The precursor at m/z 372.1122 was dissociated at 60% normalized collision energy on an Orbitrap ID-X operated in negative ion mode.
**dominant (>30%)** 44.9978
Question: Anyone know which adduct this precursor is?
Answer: [M+HCOO]-
Question: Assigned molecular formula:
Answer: C18H18ClN3O
Question: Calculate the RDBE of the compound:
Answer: 11
Question: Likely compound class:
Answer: Phenylpropanoids and polyketides / Linear 1,3-diarylpropanoids
Question: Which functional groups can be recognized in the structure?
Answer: alcohol, benzene ring, aryl chloride
Question: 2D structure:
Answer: CC(O)(c1ccccc1)C(Cc1ccc(Cl)cc1)n1cncn1
Question: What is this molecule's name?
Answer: Brassinazole
